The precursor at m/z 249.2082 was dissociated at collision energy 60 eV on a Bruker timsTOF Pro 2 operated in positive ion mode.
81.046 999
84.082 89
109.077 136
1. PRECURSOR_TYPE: [M+H]+
2. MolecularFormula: C14H24N4
3. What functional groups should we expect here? secondary amine; tertiary amine; pyrrolidine; pyrazole
4. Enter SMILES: C1CCC(CN(Cc2ccnn2CC)C2CC2)N1
